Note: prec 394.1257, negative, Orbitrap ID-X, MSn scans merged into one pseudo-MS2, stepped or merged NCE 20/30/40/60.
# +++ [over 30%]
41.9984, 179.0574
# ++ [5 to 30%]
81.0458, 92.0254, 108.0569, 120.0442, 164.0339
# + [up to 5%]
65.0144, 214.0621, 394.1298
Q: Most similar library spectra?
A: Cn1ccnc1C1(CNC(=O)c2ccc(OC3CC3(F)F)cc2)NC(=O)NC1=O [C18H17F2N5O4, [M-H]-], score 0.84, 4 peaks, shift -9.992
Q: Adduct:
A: [M-H]-
Q: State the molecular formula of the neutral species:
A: C18H17N7O4
Q: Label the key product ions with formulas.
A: 179.0574 C7H7N4O2-, 164.0339 C6H4N4O2-, 120.0442 C5H4N4-, 108.0569 C5H6N3-, 81.0458 C4H5N2-, 41.9984 CNO-
Q: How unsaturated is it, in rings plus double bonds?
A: 14
Q: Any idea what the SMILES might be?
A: Cn1ccnc1C1(CNC(=O)c2ccc(-n3cc[nH]c3=O)cc2)NC(=O)NC1=O
